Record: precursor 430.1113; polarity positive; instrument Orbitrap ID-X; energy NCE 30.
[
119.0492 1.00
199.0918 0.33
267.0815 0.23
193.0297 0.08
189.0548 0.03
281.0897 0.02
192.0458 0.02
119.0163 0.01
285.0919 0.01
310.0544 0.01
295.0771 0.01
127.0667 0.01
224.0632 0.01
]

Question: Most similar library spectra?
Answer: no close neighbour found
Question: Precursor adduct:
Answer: [M+H]+
Question: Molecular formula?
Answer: C22H20FNO5S
Question: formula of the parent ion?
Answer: C22H21FNO5S+
Question: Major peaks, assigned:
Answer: 267.0815 C17H12FO2+; 199.0918 C14H12F+; 119.0492 C8H7O+
Question: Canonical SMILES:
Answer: Cc1ccc(C(O)=C2C(=O)C(=O)N(C3CCS(=O)(=O)C3)C2c2ccccc2F)cc1
